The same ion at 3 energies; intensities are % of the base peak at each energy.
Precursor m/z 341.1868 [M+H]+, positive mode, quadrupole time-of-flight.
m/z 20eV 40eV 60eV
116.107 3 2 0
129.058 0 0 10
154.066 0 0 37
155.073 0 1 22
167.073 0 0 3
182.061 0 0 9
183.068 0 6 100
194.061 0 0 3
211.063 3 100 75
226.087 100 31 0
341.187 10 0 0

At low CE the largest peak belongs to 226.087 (C14H12NO2+); by high CE, 183.068 (C12H9NO+) is largest.
1. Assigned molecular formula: C20H24N2O3
2. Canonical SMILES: COc1ccccc1Nc1ccccc1C(=O)N1CC(C)C(CO)C1
